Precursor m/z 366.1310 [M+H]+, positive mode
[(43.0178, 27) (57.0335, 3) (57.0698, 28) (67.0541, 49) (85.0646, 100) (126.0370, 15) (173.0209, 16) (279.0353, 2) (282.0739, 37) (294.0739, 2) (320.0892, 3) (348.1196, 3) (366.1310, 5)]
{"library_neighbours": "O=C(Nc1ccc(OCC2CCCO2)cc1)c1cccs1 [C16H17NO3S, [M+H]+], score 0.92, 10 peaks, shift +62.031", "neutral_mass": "365.1239", "formula": "C19H18F3NO3", "fragments": "282.0739 C14H11F3NO2+, 85.0646 C5H9O+, 67.0541 C5H7+, 57.0698 C4H9+, 43.0178 C2H3O+", "smiles": "O=C(Nc1ccc(OCC2CCCO2)cc1)c1cccc(C(F)(F)F)c1", "instrument": "Orbitrap ID-X", "collision_energy": "30% (normalized)"}
